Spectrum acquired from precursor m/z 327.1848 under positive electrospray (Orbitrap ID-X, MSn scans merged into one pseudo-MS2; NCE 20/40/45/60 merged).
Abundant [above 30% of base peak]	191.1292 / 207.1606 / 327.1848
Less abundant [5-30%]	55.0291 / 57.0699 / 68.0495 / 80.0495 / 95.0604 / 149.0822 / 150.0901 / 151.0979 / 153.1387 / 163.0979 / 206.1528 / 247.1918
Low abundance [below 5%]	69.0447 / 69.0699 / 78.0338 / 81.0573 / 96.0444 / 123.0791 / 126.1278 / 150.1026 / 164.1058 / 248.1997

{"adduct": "[M+H]+", "formula": "C15H26N4O2S", "smiles": "C=CCn1c(CS(C)(=O)=O)nnc1N1CCC(C(C)(C)C)C1"}
